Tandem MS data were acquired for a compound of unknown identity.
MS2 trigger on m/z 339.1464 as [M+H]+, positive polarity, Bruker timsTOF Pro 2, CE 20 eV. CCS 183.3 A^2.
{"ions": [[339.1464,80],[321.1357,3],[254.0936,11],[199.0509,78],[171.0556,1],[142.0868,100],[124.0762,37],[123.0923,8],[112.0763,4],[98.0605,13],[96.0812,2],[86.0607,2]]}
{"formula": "C18H18N4O3", "groups": "amide; lactam; benzene ring", "smiles": "O=C(c1cccc(Oc2cnccn2)c1)N1CC(N2CCCC2=O)C1"}
